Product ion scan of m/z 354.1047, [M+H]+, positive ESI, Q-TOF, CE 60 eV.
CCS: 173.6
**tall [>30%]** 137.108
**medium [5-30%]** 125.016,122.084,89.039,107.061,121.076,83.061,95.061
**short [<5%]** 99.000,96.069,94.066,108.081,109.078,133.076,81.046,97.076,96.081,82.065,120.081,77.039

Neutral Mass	353.0965
Precursor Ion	C16H21ClN3O2S+
Fragments	137.108 C8H13N2+; 125.016 C7H6Cl+; 122.084 C7H10N2+; 107.061 C6H7N2+; 89.039 C7H5+
Diagnostic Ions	125.016 = chlorobenzyl
Formula	C16H20ClN3O2S
Rdbe	8
Groups	sulfonamide; benzene ring; imidazole; aryl chloride
Smiles	Cc1cccc(Cl)c1S(=O)(=O)N1CC(C)(C)C1c1nccn1C
